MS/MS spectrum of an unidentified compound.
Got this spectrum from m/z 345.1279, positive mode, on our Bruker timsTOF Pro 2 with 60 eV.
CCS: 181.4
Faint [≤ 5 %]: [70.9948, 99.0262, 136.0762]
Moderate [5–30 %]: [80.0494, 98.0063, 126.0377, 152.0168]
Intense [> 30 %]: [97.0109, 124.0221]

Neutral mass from [M+H]+: 345.1279 - 1.0073 = 344.1206 Da.
Of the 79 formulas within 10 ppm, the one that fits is C18H20N2O3S (+3.4 ppm, RDBE 10).
Proposed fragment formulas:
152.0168 C7H6NOS+, loss of C11H15NO2
126.0377 C6H8NS+, loss of C12H13NO3
124.0221 C6H6NS+, loss of C12H15NO3
98.0063 C4H4NS+, loss of C14H17NO3
80.0494 C5H6N+, loss of C13H15NO3S
Here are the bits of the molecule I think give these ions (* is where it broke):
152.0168 *C(=O)c1scnc1C1CC1
126.0377 *c1scnc1C1CC1
124.0221 *c1scnc1C1CC1
Hit: 4-cyclopropyl-N-{4-[(oxolan-3-yl)methoxy]phenyl}-1,3-thiazole-5-carboxamide, C18H20N2O3S, O=C(Nc1ccc(OCC2CCOC2)cc1)c1scnc1C1CC1
